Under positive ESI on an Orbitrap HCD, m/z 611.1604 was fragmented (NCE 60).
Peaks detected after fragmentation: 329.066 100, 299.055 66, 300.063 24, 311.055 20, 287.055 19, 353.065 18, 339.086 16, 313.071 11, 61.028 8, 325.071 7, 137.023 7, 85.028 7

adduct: [M+H]+
neutral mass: 610.1534
precursor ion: C27H31O16+
fragments: 329.066 C17H13O7+, 311.055 C17H11O6+, 300.063 C16H12O6+, 299.055 C16H11O6+, 287.055 C15H11O6+
formula: C27H30O16
rdbe: 13
class: Phenylpropanoids and polyketides / Flavonoids
np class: Shikimates and Phenylpropanoids > Flavonoids
groups: phenol; alcohol; glycoside; benzene ring
smiles: O=c1cc(-c2ccc(O)c(O)c2)oc2c(C3OC(CO)C(O)C(O)C3OC3OC(CO)C(O)C(O)C3O)c(O)cc(O)c12
name: 2''-O-beta-L-galactopyranosylorientin
